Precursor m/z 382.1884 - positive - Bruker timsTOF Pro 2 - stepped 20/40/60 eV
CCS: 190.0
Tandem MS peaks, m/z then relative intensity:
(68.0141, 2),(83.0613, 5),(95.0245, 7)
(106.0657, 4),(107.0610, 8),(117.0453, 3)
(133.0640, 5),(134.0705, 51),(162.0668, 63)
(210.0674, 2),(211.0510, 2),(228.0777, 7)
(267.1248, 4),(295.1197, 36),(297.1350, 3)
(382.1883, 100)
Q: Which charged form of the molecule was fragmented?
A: [M+H]+
Q: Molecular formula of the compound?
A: C20H23N5O3
Q: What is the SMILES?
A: Cc1ccc(NC(=O)c2cnc(C3CC3)nc2N)cc1C(=O)N1CCOCC1
